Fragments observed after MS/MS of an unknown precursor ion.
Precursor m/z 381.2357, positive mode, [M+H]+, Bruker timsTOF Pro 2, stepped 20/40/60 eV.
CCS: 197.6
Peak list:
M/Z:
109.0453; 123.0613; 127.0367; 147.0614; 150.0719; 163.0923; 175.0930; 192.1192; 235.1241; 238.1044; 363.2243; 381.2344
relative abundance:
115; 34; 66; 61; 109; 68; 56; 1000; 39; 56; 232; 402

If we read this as [M+H]+, the neutral should be 381.2357 - 1.0073 = 380.2284 Da.
Of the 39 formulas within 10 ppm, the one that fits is C21H30F2N2O2 (+2.3 ppm, RDBE 7).
Fragment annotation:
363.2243 C21H29F2N2O+, loss of water (H2O)
238.1044 C13H14F2NO+, loss of C8H17NO
235.1241 C13H16FN2O+, loss of C8H15FO
163.0923 C11H12F+, loss of C10H19FN2O2
127.0367 C7H5F2+, loss of C14H26N2O2
109.0453 C7H6F+, loss of C14H25FN2O2; fluorobenzyl
In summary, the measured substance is CCC1(O)CCC(NC(=O)N2CCC(C(F)c3ccccc3F)CC2)CC1, of composition C21H30F2N2O2.
